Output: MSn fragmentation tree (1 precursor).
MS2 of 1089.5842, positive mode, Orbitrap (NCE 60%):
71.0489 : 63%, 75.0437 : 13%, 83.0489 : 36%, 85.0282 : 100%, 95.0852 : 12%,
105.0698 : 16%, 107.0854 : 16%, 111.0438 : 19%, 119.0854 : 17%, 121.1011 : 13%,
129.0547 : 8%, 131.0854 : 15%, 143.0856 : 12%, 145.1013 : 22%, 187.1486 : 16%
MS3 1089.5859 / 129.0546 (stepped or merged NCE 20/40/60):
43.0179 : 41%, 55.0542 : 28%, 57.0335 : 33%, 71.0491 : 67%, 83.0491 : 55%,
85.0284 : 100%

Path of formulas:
C54H89O22+, minus C48H80O19 gives C6H9O3+
- PRECURSOR_TYPE: [M+H]+
- From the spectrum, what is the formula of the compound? C54H88O22
- Which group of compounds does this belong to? Prenol lipids / Terpene glycosides
- Putative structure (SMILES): CC1OC(OC2C(CO)OC(OC3C(O)C(CO)OC(OC4CCC5(C)C(CCC6(C)C5C=CC57OCC8(CCC(C)(C)CC85)C(O)CC67C)C4(C)CO)C3OC3OC(C)C(O)C(O)C3O)C(O)C2O)C(O)C(O)C1O
